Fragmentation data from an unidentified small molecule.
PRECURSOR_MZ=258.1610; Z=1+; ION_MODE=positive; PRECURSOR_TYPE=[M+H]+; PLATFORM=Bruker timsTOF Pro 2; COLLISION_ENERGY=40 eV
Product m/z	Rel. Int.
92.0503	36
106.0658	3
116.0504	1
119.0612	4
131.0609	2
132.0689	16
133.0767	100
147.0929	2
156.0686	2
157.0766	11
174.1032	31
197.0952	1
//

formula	C15H19N3O
smiles	CCCCC(=O)Nc1ccccc1-n1ccc(C)n1
